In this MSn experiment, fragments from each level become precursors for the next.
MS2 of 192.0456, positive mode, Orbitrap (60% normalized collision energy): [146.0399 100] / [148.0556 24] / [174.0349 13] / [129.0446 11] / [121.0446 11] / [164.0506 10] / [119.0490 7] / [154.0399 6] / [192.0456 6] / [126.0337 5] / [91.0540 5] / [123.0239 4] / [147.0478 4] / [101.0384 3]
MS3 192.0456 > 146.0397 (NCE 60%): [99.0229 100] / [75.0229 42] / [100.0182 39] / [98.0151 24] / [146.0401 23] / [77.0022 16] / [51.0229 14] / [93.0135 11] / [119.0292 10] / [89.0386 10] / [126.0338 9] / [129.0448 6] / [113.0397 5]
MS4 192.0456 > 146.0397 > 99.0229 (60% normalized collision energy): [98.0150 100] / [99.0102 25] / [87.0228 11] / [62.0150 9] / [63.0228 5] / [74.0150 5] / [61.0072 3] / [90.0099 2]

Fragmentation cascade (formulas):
C10H7FNO2+ -(CH2O2)-> C9H5FN+ -(CH2FN)-> C8H3+
Adduct: [M+H]+. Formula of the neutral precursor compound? C10H6FNO2. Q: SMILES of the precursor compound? O=C(O)c1ccc(F)c2ccncc12. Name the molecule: 5-fluoroisoquinoline-8-carboxylic acid.
